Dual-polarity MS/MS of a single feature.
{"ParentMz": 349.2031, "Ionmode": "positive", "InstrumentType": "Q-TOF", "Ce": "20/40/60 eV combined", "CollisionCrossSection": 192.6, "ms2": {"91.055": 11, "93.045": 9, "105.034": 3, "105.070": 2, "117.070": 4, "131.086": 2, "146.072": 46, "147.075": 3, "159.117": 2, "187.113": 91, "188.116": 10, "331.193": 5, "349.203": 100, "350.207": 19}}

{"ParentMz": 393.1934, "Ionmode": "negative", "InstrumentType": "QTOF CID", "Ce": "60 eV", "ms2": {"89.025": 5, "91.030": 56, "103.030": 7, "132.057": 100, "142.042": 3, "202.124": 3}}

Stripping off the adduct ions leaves 348.1958 from 349.2031 as [M+H]+; 348.1952 from 393.1934 as [M+HCOO]-.
Give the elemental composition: C21H24N4O. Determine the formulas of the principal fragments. from the [M+HCOO]- precursor, 142.042 C8H4N3-, 132.057 C7H6N3-, 103.030 C6H3N2-. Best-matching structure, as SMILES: O=C(NCCc1nnc2ccccn12)c1ccc(C2CCCCC2)cc1.
